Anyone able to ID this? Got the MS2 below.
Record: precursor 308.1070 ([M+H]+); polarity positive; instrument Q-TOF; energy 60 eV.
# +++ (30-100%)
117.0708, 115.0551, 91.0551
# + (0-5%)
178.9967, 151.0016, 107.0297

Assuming [M+H]+, what neutral mass results? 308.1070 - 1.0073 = 307.0997 Da.
Taking C14H17N3O3S from the 45 candidates at 10 ppm (+2.2 ppm error, RDBE 8).
Formulas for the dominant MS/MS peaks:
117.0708 C9H9+, loss of C5H9N3O3S
115.0551 C9H7+, loss of C5H11N3O3S
91.0551 C7H7+, loss of C7H11N3O3S; benzyl/tropylium
So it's Cc1onc(N)c1S(=O)(=O)N(C)C1CCc2ccccc21, which fits C14H17N3O3S.
